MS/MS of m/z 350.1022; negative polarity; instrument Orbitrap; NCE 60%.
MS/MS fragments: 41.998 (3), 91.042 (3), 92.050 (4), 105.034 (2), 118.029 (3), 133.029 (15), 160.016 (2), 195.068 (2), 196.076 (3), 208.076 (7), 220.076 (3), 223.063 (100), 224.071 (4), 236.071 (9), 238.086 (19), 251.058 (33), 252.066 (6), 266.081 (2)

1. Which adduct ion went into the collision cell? [M-H]-
2. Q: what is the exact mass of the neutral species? 351.1107
3. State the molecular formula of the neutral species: C20H17NO5
4. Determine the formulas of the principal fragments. 252.066 C15H10NO3-, 251.058 C15H9NO3-, 238.086 C15H12NO2-, 236.071 C15H10NO2-, 133.029 C8H5O2-, 118.029 C7H4NO-, 92.050 C6H6N-
5. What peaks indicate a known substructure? 41.998 = cyanate
6. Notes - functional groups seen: carboxylic acid; amide; methoxy; benzene ring; alkyne
7. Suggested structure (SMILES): C#CCOc1ccc(C=CC(=O)Nc2ccccc2C(=O)O)cc1OC
